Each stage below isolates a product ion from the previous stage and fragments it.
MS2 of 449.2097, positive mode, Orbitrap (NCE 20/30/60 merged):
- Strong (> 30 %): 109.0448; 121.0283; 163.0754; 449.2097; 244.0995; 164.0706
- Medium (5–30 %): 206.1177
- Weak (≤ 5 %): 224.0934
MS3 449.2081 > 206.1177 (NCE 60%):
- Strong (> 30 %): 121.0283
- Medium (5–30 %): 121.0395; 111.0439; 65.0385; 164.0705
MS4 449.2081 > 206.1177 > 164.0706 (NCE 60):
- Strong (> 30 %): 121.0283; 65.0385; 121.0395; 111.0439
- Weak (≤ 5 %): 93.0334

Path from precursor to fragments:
C24H26FN6O2+ -(C12H10FN5)-> C12H16NO2+ -(C3H6)-> C9H10NO2+
How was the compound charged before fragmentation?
[M+H]+
MolecularFormula:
C24H25FN6O2
Propose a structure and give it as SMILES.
c1cc(C(=O)NCCn2ncc3c(NCc4ccc(F)cc4)ncnc32)ccc1OC(C)C
